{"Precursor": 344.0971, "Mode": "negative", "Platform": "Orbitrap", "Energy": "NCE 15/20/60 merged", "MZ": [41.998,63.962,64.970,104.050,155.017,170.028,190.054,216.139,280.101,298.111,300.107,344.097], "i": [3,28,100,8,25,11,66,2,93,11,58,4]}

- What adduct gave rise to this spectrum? [M-H]-
- Formula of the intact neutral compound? C15H20FNO5S
- Compound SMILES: c1c(C)cc(S(=O)(=O)NCC2CCOCC2C)c(F)c1C(=O)O
